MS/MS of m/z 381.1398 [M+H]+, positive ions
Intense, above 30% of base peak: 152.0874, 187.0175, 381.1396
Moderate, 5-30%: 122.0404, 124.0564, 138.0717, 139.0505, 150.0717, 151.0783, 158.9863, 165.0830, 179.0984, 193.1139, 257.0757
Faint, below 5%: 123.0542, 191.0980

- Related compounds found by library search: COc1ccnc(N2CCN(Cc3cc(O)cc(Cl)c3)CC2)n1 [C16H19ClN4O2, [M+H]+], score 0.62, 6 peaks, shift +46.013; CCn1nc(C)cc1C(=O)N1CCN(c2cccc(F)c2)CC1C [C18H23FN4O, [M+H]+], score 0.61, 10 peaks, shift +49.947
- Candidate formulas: C17H21FN4O3S (+1.8 ppm), C16H23ClF6O (-4.3 ppm), C19H19F3N2O3 (-5.9 ppm), C17H26F2O3S2 (+8.9 ppm); 129 CHNOPSFCl formulas within 10 ppm
- Formula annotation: C17H21FN4O3S
- Fragment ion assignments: 193.1139 C11H14FN2+, 187.0175 C6H7N2O3S+, 158.9863 C4H3N2O3S+, 152.0874 C9H11FN+, 138.0717 C8H9FN+
- Anyone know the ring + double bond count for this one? 9
- SMILES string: CC1CN(S(=O)(=O)c2cnn3c2OCCC3)CCN1c1ccccc1F
- Instrument: Bruker timsTOF Pro 2
- Energy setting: 20/40/60 eV combined
- CCS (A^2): 184.6
